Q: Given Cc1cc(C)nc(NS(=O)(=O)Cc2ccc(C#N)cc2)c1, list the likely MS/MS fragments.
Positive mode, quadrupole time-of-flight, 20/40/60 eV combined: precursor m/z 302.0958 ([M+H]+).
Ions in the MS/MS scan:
116.0500 100
122.0844 83
169.0436 50
238.1344 35
302.0958 35
94.0656 31
89.0390 31
95.0733 26
